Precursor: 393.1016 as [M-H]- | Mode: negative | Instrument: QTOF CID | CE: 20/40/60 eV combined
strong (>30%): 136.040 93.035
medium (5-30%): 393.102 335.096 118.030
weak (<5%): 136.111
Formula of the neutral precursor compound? C22H19ClN2O3. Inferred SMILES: NC(=O)c1ccc(OCC(=O)NC(c2ccccc2)c2ccc(Cl)cc2)cc1.
